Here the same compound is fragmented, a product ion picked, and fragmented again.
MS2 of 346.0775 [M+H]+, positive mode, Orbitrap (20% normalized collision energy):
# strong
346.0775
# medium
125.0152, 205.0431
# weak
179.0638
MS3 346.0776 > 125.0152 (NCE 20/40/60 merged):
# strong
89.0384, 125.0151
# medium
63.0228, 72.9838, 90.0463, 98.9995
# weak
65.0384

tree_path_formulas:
C17H17ClN3OS+ -(C10H11N3OS)-> C7H6Cl+
1. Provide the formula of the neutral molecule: C17H16ClN3OS
2. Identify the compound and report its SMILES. n1(-c2nc(CC)c(C(=O)NCc3ccccc3Cl)s2)cccc1
